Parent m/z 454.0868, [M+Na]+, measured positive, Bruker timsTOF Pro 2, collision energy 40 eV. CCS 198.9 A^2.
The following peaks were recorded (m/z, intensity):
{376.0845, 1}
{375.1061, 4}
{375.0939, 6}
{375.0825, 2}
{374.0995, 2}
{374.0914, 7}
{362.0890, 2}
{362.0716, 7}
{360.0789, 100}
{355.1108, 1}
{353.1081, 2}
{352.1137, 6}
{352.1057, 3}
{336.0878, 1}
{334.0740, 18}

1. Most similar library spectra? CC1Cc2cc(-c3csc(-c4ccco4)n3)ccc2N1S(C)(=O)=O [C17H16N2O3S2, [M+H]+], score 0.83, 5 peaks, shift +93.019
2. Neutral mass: 431.0973
3. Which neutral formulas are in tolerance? C20H21N3O4S2 (+0.5 ppm), C20H13N7O5 (-0.6 ppm), C18H22ClNO9 (-1.7 ppm); 246 CHNOPSFCl formulas within 10 ppm
4. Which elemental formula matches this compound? C20H21N3O4S2
5. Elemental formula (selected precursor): C20H21N3NaO4S2+
6. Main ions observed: 374.0914 C19H17N3NaO2S+; 360.0789 C18H15N3NaO2S+; 352.1137 C19H18N3O2S+
7. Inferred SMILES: n1c(-c2ccc3c(c2)CC(C)N3S(C)(=O)=O)csc1CC(=O)NCc1ccco1
